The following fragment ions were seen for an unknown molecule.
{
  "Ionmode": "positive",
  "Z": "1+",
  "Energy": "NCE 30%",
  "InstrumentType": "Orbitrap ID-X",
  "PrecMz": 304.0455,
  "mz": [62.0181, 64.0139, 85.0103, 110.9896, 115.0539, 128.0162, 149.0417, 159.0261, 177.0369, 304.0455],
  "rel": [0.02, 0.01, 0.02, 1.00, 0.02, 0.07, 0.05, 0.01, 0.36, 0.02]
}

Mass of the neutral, [M+H]+ basis: 304.0455 - 1.0073 = 303.0382 Da
Filtering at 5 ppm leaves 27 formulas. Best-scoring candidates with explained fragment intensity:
C12H11F2NO4S +1.8 ppm, 99%
C15H13NO2S2 -1.8 ppm, 99%
C8H10FN7OS2 +3.3 ppm, 99%
Result: C15H13NO2S2 (-1.8 ppm, RDBE 10). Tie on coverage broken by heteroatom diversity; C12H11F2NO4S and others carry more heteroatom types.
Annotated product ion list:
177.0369 C10H9OS+, loss of C5H5NOS
149.0417 C9H9S+, loss of C6H5NO2S
128.0162 C5H6NOS+, loss of C10H8OS
110.9896 C5H3OS+, loss of C10H11NOS
Annotated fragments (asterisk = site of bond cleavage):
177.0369 *CCc1ccc(-c2ccoc2)s1
128.0162 *NC(=O)c1ccsc1
110.9896 *C(=O)c1ccsc1
Pretty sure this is O=C(NCCc1ccc(-c2ccoc2)s1)c1ccsc1 - formula checks out as C15H13NO2S2.
